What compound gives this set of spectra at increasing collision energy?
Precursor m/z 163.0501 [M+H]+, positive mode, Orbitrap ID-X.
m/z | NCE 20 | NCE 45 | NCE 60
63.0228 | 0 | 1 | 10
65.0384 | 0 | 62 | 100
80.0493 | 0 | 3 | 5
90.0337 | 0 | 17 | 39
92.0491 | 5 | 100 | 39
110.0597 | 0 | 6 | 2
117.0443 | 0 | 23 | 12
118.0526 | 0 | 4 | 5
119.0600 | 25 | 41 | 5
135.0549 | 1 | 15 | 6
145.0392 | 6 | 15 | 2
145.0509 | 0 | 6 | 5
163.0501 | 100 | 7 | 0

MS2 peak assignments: 145.0392 C8H5N2O+, 135.0549 C7H7N2O+, 119.0600 C7H7N2+, 117.0443 C7H5N2+
Molecular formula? C8H6N2O2
Please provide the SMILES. O=C(O)c1cccc2[nH]ncc12
Identity: 1H-Indazole-4-carboxylic Acid
